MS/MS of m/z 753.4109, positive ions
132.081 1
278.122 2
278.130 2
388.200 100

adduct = [2M+Na]+
formula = C22H27N3O2
precursor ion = C44H54N6NaO4+
fragments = 388.200 C22H27N3NaO2+
smiles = O=C(CC1CCCC1)N1CC2CCCC2(c2nc(-c3ccccc3)no2)C1
instrument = Bruker timsTOF Pro 2
collision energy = 60 eV
ccs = 270.0
